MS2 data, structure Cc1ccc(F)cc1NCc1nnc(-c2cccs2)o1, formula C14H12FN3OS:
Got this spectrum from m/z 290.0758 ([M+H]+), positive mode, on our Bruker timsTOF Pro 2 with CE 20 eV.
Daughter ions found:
strong (>30%): 153.012 [C6H5N2OS+] 138.072 [C8H9FN+]
medium (5-30%): 165.012 [C7H5N2OS+]
weak (<5%): 290.076 [C14H13FN3OS+] 110.990 109.011
CCS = 232.7
